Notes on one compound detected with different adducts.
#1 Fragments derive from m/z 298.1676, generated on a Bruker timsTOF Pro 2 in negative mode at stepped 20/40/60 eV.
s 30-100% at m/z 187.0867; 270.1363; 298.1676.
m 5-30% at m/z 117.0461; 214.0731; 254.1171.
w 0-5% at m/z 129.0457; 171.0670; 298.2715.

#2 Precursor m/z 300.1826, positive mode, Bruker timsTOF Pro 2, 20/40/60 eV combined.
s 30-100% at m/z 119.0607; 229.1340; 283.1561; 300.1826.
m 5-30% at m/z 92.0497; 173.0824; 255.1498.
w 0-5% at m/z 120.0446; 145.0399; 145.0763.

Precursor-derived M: 299.1749 from 298.1676 as [M-H]-; 299.1753 from 300.1826 as [M+H]+.
Question: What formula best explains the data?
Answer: C16H21N5O
Question: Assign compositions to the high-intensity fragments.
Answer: from the [M+H]+ precursor, 283.1561 C16H19N4O+, 173.0824 C9H9N4+, 120.0446 C7H6NO+, 92.0497 C6H6N+
Question: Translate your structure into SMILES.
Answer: NCc1nc(-c2ccc(NC(=O)CCC3CCC3)cc2)n[nH]1
